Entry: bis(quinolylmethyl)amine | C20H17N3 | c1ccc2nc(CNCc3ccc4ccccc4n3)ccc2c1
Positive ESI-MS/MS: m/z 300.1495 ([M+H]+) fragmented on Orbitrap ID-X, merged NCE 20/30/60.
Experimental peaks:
m/z (Th) & Rel. Int. & ion \\
130.065 & 132 & C9H8N+ \\
144.081 & 74 & C10H10N+ \\
157.076 & 999 & C10H9N2+ \\
158.084 & 34 & C10H10N2+ \\
300.150 & 139 & C20H18N3+ \\
